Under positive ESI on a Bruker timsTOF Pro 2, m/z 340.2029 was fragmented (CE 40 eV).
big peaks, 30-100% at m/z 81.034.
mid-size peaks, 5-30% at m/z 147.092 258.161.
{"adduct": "[M+H]+", "neutral_mass": "339.1947", "precursor_ion": "C20H26N3O2+", "fragments": "258.161 C15H20N3O+; 147.092 C9H11N2+; 81.034 C5H5O+", "formula": "C20H25N3O2", "rdbe": "10", "groups": "amide, aniline nitrogen, pyridine, pyrrolidine, furan", "smiles": "C1CCN(c2ccnc(C(=O)N(Cc3ccco3)C3CCCC3)c2)C1"}
